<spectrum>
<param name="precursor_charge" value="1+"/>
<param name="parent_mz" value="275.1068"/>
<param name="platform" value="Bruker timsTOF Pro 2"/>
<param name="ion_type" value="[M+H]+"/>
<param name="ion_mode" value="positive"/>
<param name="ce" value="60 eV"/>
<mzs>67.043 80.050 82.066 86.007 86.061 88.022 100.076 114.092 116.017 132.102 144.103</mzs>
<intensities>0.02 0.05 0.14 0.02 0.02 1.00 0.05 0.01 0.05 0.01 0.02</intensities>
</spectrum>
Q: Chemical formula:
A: C11H18N2O4S
Q: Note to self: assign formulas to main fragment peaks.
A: 100.076 C5H10NO+, 88.022 C3H6NS+, 82.066 C5H8N+
Q: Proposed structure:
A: COC1CC(CO)N(C(=O)CN2CSCC2=O)C1
